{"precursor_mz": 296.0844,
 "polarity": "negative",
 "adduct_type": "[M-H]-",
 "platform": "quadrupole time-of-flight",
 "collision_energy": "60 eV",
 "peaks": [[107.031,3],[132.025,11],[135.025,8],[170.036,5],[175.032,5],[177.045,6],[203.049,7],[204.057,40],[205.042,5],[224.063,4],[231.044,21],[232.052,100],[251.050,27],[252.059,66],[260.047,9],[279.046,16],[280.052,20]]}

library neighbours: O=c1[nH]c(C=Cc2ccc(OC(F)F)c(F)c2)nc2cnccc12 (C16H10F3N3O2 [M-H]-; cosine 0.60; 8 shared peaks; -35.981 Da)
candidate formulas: C10H20ClN3O3S (+1.0 ppm), C16H12FN3O2 (+1.1 ppm), C12H18ClF2NO3 (-8.9 ppm), C9H17FN3O5P (+9.1 ppm); 35 CHNOPSFCl formulas within 10 ppm
formula: C16H12FN3O2
precursor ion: C16H11FN3O2-
fragments: 280.052 C15H7FN3O2-, 260.047 C15H6N3O2-, 252.059 C14H7FN3O-, 232.052 C14H6N3O-, 135.025 C8H4FO-
smiles: COc1cc(C=Cc2nc3cnccc3c(=O)[nH]2)ccc1F
